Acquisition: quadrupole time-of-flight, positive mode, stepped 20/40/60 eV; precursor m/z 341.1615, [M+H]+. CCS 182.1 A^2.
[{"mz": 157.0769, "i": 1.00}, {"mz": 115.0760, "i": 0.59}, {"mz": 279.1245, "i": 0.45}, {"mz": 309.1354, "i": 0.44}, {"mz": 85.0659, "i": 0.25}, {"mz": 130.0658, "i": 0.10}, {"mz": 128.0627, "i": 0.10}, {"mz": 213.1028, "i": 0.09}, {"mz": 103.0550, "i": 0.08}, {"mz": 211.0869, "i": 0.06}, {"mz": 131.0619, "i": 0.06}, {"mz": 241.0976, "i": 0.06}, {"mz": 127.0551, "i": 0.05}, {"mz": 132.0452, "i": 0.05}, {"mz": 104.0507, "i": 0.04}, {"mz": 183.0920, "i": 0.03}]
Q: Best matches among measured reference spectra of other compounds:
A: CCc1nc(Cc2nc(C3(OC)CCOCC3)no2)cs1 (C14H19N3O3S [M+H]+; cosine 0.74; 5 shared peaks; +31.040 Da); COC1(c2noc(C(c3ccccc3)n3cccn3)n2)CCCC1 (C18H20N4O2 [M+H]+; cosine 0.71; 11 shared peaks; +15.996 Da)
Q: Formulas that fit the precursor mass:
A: C18H20N4O3 (+2.0 ppm), C13H21ClN8O (+4.5 ppm), C13H20F4N4O2 (+5.8 ppm), C15H21F5N2O (-9.4 ppm), C23H20N2O (-9.8 ppm); 50 CHNOPSFCl formulas within 10 ppm
Q: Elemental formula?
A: C18H20N4O3
Q: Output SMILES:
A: COC1(c2noc(C(c3ccccc3)n3cccn3)n2)CCOCC1
